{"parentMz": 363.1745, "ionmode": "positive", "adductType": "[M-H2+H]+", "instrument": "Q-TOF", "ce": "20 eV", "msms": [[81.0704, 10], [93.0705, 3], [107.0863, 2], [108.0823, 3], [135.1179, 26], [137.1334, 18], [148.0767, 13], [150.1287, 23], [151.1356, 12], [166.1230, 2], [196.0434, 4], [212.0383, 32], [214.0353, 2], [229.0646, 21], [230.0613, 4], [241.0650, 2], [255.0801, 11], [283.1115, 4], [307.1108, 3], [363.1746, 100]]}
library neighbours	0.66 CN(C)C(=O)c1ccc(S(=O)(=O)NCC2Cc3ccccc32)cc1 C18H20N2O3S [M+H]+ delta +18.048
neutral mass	364.1821
formula	C19H28N2O3S
rdbe	7
groups	amide, sulfonamide, benzene ring
smiles	CC(=O)Nc1cc(S(=O)(=O)NC2C3(C)CCC(C3)C2(C)C)ccc1C
